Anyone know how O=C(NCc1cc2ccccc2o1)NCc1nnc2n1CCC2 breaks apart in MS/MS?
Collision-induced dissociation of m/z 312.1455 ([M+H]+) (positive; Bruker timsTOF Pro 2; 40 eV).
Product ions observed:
high, >30% at m/z 165.078 [C7H9N4O+] / 131.050 [C9H7O+] / 122.072 [C6H8N3+].
mid, 5-30% at m/z 139.099 [C6H11N4+] / 110.072 [C5H8N3+].
low, <5% at m/z 103.055 [C8H7+] / 77.039 [C6H5+].
CCS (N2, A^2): 172.0
